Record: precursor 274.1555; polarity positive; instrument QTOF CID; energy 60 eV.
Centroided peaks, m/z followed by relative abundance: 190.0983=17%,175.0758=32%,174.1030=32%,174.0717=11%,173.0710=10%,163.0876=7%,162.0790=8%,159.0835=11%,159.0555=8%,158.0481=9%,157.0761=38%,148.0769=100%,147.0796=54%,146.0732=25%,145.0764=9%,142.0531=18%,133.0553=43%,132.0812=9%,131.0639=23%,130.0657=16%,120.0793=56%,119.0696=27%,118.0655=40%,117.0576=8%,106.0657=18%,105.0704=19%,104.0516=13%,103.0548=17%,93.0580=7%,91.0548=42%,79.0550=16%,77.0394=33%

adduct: [M+H]+
neutral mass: 273.1477
fragments: 148.0769 C9H10NO+; 147.0796 C10H11O+; 91.0548 C7H7+
formula: C15H19N3O2
rdbe: 8
smiles: COc1c(C)ccc(NCc2noc(C3CC3)n2)c1C
